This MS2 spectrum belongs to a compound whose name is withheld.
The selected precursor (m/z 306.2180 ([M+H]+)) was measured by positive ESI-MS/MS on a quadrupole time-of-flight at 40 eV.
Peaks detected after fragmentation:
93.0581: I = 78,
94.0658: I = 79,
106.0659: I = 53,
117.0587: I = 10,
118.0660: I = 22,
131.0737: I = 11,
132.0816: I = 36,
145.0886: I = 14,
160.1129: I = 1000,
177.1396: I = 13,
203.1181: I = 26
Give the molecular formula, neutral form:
C17H27N3O2
Structure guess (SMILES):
C1CCC(C(NC(=O)NC(CO)C(C)C)c2ccccn2)C1
